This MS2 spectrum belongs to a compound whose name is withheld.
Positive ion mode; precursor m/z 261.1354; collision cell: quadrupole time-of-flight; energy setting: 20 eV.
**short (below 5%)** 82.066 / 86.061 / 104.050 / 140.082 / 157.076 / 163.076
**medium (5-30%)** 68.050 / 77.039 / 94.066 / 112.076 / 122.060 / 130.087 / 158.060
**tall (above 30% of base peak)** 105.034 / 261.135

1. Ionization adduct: [M+H]+
2. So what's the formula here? C13H16N4O2
3. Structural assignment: CC(O)Cn1cc(CNC(=O)c2ccccc2)nn1
